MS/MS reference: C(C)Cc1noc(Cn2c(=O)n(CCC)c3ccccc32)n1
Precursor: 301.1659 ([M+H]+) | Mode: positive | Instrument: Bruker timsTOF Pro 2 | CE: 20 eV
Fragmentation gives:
147.056 2
177.103 25
189.103 100
204.114 20
232.110 3
244.145 3
301.166 41
